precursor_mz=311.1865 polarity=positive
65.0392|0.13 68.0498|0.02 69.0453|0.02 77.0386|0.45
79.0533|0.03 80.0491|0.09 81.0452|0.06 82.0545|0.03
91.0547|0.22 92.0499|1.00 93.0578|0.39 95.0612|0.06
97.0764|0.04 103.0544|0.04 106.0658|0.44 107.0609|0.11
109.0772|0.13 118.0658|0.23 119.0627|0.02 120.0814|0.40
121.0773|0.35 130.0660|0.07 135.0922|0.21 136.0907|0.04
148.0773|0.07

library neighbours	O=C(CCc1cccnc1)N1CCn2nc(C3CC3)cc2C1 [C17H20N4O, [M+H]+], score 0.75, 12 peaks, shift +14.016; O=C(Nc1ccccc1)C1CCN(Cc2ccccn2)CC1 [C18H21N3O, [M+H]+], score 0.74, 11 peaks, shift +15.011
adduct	[M+H]+
neutral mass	310.1794
formula	C18H22N4O
fragments	120.0814 C8H10N+; 106.0658 C7H8N+; 93.0578 C6H7N+; 92.0499 C6H6N+; 77.0386 C6H5+
groups	amide; pyridine; pyrazole
name	1-{2-cyclopropyl-4H,5H,6H,7H-pyrazolo[1,5-a]pyrazin-5-yl}-4-(pyridin-3-yl)butan-1-one
smiles	O=C(CCCc1cccnc1)N1CCn2nc(C3CC3)cc2C1
instrument	Bruker timsTOF Pro 2
collision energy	60 eV
ccs	167.1
